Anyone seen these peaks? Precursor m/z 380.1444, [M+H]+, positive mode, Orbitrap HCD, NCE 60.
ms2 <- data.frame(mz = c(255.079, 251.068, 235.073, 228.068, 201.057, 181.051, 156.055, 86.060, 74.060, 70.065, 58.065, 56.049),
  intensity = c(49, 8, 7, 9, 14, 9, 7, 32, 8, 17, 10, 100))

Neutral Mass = 379.1368
Formula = C16H16F3N7O
Smiles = N#Cc1cnc(Nc2cc(NCC3CNCCO3)c(C(F)(F)F)cn2)cn1
